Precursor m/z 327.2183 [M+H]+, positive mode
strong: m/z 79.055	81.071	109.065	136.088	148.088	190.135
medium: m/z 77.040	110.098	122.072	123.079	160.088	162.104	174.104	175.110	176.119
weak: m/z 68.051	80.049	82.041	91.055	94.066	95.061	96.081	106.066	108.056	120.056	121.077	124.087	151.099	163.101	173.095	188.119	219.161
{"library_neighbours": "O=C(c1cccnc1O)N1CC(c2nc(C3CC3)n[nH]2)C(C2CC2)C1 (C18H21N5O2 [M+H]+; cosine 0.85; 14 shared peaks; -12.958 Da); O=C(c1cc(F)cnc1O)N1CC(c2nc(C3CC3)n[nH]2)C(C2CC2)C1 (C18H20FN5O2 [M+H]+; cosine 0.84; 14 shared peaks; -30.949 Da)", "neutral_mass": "326.2107", "formula": "C19H26N4O", "smiles": "O=C(C=C1CCCC1)N1CC(c2nc(C3CC3)n[nH]2)C(C2CC2)C1", "instrument": "Bruker timsTOF Pro 2", "collision_energy": "60 eV", "ccs": "182.5"}
